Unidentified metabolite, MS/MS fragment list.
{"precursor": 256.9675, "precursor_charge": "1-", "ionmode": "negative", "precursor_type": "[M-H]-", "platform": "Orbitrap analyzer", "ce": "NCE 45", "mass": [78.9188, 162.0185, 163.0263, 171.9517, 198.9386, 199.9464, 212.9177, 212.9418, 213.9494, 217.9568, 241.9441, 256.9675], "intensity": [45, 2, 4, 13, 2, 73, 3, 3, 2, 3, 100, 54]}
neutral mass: 257.9752
precursor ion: C7H6BrN4O2-
fragments: 241.9441 C6H3BrN4O2-; 163.0263 C6H3N4O2-; 78.9188 Br-
neutral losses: CH3 (a methyl radical) to 241.9441
diagnostic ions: 78.9188 = bromide
formula: C7H7BrN4O2
rdbe: 6
class: Organoheterocyclic compounds > Imidazopyrimidines > Purines and purine derivatives
groups: imidazole, pyrimidine, aryl bromide
smiles: Cn1c(=O)c2[nH]c(Br)nc2n(C)c1=O
name: 8-Bromotheophylline
